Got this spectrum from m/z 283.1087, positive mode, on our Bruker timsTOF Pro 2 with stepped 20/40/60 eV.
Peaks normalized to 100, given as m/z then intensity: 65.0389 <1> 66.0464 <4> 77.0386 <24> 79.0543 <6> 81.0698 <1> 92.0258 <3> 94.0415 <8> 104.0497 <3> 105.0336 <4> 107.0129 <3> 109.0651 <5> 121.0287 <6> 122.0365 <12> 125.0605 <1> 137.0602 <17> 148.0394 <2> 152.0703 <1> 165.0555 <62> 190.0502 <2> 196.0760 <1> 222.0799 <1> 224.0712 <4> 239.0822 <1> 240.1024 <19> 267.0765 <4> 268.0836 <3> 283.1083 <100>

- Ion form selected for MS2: [M+H]+
- Composition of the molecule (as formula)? C16H14N2O3
- Resolved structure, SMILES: COc1ccc(-c2nnc(-c3ccccc3)o2)cc1OC
